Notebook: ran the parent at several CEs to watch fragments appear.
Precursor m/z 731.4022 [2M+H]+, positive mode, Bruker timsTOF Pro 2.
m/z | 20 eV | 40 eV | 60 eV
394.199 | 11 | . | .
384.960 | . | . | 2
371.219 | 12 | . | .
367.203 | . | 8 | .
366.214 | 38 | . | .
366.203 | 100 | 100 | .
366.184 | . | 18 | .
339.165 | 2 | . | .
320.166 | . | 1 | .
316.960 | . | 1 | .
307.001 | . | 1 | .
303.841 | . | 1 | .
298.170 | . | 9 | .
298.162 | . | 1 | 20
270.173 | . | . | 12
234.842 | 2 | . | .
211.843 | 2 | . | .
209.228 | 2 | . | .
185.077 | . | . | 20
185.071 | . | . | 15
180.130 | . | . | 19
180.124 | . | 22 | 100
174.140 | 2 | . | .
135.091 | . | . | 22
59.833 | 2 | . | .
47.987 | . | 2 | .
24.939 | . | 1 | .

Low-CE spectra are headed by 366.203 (C19H24N7O+); high-CE spectra are headed by 180.124 (C8H14N5+).
1. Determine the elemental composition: C19H23N7O
2. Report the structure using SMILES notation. Cn1[nH]c(C2CCN(C(=O)c3ccc(Cn4cccn4)cc3)CC2)nc1=N
